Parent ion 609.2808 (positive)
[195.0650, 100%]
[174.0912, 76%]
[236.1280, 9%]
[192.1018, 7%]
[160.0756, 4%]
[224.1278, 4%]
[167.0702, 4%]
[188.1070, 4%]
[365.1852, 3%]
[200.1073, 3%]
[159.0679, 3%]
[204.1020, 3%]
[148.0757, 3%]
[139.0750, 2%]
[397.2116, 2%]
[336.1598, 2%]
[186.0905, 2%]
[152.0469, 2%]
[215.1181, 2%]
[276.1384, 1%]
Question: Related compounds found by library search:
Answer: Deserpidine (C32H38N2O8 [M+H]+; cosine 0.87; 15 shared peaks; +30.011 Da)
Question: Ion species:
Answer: [M+H]+
Question: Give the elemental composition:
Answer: C33H40N2O9
Question: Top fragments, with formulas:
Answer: 236.1280 C13H18NO3+, 224.1278 C12H18NO3+, 195.0650 C10H11O4+, 192.1018 C11H14NO2+, 188.1070 C12H14NO+, 174.0912 C11H12NO+, 167.0702 C9H11O3+, 160.0756 C10H10NO+
Question: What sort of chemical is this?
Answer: Alkaloids and derivatives > Yohimbine alkaloids
Question: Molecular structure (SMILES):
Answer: COC(=O)C1C2CC3c4[nH]c5cc(OC)ccc5c4CCN3CC2CC(OC(=O)c2cc(OC)c(OC)c(OC)c2)C1OC
Question: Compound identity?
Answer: reserpine
Question: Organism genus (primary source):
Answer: Rauvolfia
Question: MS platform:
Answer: Orbitrap ID-X
Question: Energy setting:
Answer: NCE 45
